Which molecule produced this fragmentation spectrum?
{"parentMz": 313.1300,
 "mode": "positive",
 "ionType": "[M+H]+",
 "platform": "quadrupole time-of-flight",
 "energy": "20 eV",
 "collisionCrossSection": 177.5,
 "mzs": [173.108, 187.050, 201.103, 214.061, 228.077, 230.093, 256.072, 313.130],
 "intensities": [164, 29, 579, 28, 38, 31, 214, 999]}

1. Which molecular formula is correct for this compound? C16H16N4O3
2. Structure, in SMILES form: O=C(NC1CC(=O)N(C2CC2)C1c1cccnc1)c1ccon1
